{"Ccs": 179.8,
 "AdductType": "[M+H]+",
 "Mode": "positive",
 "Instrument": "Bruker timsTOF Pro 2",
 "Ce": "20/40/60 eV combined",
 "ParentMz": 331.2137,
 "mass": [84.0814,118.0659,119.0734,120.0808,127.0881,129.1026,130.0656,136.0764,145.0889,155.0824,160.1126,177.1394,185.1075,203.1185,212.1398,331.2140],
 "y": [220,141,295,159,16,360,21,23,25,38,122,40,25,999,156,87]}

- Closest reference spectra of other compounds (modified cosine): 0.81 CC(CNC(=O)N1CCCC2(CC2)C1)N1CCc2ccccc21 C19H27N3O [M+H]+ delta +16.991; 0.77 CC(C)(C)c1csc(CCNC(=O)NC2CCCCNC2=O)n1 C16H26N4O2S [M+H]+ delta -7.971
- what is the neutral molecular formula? C18H26N4O2
- Which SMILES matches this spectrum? CC(CNC(=O)NC1CCCCNC1=O)N1CCc2ccccc21
- Identify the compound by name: 3-[2-(2,3-dihydro-1H-indol-1-yl)propyl]-1-(2-oxoazepan-3-yl)urea
